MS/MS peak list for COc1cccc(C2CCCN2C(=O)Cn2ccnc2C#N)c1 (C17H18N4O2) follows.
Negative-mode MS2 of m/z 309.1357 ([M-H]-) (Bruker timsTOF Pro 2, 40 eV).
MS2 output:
'92.0257' '100' <C4H2N3->; '104.0248' '2' <C5H2N3->; '106.0405' '8' <C5H4N3->; '131.0507' '3' <C9H7O->; '132.0203' '5' <C6H2N3O->; '133.0669' '4' <C9H9O->; '149.0833' '14' <C7H9N4->; '159.0458' '5' <C10H7O2->
CCS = 176.4
